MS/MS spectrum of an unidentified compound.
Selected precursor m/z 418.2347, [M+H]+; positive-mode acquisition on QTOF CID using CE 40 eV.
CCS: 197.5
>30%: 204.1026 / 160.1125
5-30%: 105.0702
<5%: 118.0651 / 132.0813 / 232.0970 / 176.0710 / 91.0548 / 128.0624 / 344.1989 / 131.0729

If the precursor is [M+H]+, then M = 418.2347 - 1.0073 = 417.2274 Da.
79 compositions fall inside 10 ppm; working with C22H31N3O5 (+2.5 ppm; RDBE 9).
Fragment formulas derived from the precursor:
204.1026 C12H14NO2+, loss of C10H18N2O3
160.1125 C11H14N+, loss of C11H18N2O5
132.0813 C9H10N+, loss of C13H22N2O5
118.0651 C8H8N+, loss of C14H24N2O5
105.0702 C8H9+, loss of C14H23N3O5
Fragmentation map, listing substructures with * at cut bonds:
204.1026 *C(Cc1ccccc1)N1CCCOC1=O
105.0702 *C(*)Cc1ccccc1
It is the C22H31N3O5 compound drawn as C1CN(C(=O)C(Cc2ccccc2)N2CCCOC2=O)CCN1C(C)CC(=O)OC.
Isomeric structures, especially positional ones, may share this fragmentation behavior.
